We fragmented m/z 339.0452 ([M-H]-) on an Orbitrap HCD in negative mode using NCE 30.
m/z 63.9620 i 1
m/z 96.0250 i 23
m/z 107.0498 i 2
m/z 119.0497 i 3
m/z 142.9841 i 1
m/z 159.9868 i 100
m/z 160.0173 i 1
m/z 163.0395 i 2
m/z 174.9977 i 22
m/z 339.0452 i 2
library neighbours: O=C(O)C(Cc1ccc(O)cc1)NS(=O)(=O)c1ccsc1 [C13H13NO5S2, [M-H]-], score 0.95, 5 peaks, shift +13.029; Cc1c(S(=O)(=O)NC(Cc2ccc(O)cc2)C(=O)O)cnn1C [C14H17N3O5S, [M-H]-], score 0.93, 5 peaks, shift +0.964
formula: C14H13FN2O5S
smiles: O=C(O)C(Cc1ccc(O)cc1)NS(=O)(=O)c1cncc(F)c1
